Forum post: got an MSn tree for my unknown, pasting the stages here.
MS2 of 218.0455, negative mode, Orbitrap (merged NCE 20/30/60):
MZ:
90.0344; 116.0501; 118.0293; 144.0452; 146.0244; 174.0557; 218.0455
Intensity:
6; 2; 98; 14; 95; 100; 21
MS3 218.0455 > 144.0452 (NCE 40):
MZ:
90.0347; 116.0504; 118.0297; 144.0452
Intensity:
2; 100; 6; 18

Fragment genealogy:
C11H8NO4- -(C2H2O3)-> C9H6NO-
Ion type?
[M-H]-
Molecular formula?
C11H9NO4
Structure, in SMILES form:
O=C(O)c1cc2cc3c(cc2[nH]1)OCCO3
